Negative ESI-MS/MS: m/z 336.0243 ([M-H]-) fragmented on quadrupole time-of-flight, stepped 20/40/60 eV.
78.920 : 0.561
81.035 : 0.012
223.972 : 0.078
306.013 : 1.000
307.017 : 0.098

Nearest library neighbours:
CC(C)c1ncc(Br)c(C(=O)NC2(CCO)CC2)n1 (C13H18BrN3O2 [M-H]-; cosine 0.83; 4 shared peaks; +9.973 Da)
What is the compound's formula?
C15H16BrNO3
Assigned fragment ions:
306.013 C14H13BrNO2-, 223.972 C9H7BrNO-, 78.920 Br-
Groups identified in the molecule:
amide; alcohol; benzene ring; furan; aryl bromide
Putative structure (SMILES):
Cc1ccoc1C(=O)NC(C)(CO)c1cccc(Br)c1
